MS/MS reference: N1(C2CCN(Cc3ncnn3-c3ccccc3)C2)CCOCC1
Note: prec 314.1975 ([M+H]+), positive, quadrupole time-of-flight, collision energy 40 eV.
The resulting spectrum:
STRONG, > 30 %: 82.0659, 84.0817, 169.1344 | MEDIUM, 5–30 %: 126.0924, 141.1030, 158.0719 | WEAK, ≤ 5 %: 88.0764, 100.0765, 128.0947, 140.1081, 227.1298
